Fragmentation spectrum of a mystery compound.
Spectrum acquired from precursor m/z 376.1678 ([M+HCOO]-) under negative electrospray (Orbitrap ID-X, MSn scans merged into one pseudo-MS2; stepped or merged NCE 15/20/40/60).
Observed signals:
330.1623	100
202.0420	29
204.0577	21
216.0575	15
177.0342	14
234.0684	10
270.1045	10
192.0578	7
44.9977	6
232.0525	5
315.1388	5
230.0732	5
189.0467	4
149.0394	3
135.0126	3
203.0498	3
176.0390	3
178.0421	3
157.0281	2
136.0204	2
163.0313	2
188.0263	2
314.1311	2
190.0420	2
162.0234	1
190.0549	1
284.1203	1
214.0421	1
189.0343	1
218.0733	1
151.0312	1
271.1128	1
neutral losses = CH2O2 (formic acid from the adduct) to 330.1623
formula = C18H22FN3O2
smiles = COc1ccc2c(NC3CCOC4(CCCC4)C3)ncnc2c1F
name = 8-fluoro-7-methoxy-N-{6-oxaspiro[4.5]decan-9-yl}quinazolin-4-amine
